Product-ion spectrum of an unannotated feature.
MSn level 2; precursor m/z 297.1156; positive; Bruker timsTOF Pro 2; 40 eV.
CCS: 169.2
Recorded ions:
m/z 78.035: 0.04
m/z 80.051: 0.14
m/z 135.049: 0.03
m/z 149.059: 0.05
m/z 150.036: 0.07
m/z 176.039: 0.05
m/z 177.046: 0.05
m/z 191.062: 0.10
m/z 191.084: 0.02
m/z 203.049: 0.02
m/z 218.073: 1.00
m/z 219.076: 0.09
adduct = [M+H]+
formula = C16H13FN4O
smiles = O=C(Nc1c(-c2ccc(F)cc2)ncn1C)c1ccccn1
